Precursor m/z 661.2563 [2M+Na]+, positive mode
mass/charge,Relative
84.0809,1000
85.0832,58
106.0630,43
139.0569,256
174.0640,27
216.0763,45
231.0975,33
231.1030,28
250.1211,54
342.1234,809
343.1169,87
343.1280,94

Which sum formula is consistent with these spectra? C16H18FN3O3
Q: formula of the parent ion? C32H36F2N6NaO6+
What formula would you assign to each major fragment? 216.0763 C11H10N3O2+; 106.0630 C5H9NNa+; 84.0809 C5H10N+
Q: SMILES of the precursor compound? CC(Oc1cccc(F)c1)C(=O)N1CCCCC1c1ncon1
Instrument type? Bruker timsTOF Pro 2
Which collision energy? 60 eV
Collision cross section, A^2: 245.3
